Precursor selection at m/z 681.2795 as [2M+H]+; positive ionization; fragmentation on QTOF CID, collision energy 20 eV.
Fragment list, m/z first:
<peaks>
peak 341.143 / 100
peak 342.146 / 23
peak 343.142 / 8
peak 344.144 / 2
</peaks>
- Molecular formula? C18H20N4OS
- What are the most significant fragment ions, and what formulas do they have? 341.143 C18H21N4OS+
